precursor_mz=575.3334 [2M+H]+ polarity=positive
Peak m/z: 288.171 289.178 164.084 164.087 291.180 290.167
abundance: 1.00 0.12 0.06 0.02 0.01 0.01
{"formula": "C16H21N3O2", "precursor_ion": "C32H43N6O4+", "fragments": "288.171 C16H22N3O2+", "groups": "amide, benzene ring, imidazole", "smiles": "Cn1c(=O)[nH]c2ccc(NC(=O)C3CCCCCC3)cc21", "instrument": "Bruker timsTOF Pro 2", "collision_energy": "40 eV", "ccs": "253.6"}
